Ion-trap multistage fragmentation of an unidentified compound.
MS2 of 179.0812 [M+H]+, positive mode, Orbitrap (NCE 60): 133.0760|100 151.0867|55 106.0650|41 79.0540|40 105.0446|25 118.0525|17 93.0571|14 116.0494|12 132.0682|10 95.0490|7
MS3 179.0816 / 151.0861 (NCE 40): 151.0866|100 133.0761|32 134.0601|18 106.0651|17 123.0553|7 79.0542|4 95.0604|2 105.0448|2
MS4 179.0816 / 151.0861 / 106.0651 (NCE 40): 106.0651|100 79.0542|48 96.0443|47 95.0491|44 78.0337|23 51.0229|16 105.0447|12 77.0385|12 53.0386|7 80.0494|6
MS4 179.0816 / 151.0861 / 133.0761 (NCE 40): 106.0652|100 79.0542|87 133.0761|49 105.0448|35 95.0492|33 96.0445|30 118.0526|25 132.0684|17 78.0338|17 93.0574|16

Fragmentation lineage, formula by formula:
C9H11N2O2+, minus CO gives C8H11N2O+, minus CH3NO gives C7H8N+
C9H11N2O2+, minus CO gives C8H11N2O+, minus H2O gives C8H9N2+
1. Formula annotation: C9H10N2O2
2. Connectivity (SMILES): C(=O)(O)c1ccc2c(n1)CCCN2
3. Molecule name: 5,6,7,8-tetrahydro-1,5-naphthyridine-2-carboxylic acid
